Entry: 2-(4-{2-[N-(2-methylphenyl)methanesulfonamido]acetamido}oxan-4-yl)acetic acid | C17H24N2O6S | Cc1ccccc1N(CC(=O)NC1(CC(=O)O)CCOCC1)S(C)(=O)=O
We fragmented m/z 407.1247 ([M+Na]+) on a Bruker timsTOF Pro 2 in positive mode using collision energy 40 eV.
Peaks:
strong (>30%): 166.060 [C7H11NaO3+] 186.077 [C8H12NO4+] 208.058 [C8H11NNaO4+] 266.047 328.139 [C16H21N2NaO4+] 407.126 [C17H24N2NaO6S+]
medium (5-30%): 121.062 [C6H10NaO+] 185.068 [C9H10N2NaO+] 185.072 208.050 [C6H12N2O4S+] 208.065 265.060
Collision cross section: 188.3
